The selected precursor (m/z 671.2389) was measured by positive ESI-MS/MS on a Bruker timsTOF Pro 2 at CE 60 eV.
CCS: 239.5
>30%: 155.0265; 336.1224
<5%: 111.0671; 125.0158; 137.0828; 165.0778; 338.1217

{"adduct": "[2M+H]+", "formula": "C15H18ClN5O2", "fragments": "336.1224 C15H19ClN5O2+; 155.0265 C8H8ClO+; 137.0828 C6H9N4+; 125.0158 C7H6Cl+", "smiles": "COc1cc(Cl)ccc1CNC(=O)C1Cn2c(C)nnc2CN1"}
